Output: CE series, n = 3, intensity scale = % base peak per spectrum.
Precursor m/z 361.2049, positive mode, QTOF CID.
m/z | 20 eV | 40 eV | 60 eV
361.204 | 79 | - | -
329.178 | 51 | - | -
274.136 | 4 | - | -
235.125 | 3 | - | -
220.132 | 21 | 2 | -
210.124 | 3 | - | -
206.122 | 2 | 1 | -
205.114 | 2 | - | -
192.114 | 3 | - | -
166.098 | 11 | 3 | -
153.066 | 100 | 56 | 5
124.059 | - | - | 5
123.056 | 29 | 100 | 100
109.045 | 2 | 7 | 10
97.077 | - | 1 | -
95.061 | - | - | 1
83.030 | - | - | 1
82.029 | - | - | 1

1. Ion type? [M+H]+
2. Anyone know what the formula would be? C19H25FN4O2
3. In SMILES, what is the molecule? COCc1nn(C)cc1C(=O)N1CCCN(Cc2ccc(F)cc2)CC1
